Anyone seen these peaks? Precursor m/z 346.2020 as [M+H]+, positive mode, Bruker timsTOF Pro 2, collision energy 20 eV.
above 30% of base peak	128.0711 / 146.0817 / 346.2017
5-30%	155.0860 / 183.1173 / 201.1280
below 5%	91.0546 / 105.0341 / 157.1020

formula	C20H27NO4
precursor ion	C20H28NO4+
fragments	201.1280 C14H17O+, 183.1173 C14H15+, 155.0860 C12H11+, 146.0817 C6H12NO3+, 128.0711 C6H10NO2+
smiles	c1ccccc1C1CCC(CC(=O)N2CCOC(CC(=O)O)C2)CC1
